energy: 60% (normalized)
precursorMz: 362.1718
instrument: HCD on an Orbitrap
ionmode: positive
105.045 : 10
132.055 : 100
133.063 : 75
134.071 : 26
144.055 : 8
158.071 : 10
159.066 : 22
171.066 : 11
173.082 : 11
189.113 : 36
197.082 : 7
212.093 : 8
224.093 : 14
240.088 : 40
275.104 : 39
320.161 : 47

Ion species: [M+H]+
Exact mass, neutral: 361.1651
For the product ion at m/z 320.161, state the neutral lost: C2H2O
State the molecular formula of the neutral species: C19H19N7O
Structural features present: lactam; benzene ring; imidazole; pyrazole
Structure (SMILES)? CCn1cc(C2CC(=O)Nc3c2c(C)nn3-c2nc3ccccc3[nH]2)cn1
Structure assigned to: 1-(1H-1,3-BENZODIAZOL-2-YL)-4-(1-ETHYL-1H-PYRAZOL-4-YL)-3-METHYL-1H,4H,5H,6H,7H-PYRAZOLO[3,4-B]PYRIDIN-6-ONE
